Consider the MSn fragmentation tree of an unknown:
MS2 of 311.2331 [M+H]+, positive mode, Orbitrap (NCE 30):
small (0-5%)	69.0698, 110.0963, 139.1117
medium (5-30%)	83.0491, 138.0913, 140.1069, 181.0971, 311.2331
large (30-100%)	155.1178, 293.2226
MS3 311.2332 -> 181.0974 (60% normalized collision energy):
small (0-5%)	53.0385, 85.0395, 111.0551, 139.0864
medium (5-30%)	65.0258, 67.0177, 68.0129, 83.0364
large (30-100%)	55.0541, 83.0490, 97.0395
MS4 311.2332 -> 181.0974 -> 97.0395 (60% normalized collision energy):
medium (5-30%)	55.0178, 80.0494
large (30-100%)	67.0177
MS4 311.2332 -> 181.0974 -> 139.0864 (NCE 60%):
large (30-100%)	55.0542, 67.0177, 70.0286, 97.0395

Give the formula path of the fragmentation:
C17H31N2O3+ -(C8H18O)-> C9H13N2O2+ -(C5H8O)-> C4H5N2O+
C17H31N2O3+ -(C8H18O)-> C9H13N2O2+ -(C2H2O)-> C7H11N2O+
{"formula": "C17H30N2O3", "smiles": "CCCCCC(O)CCC(=O)NNC1=CC(=O)CC(C)(C)C1"}
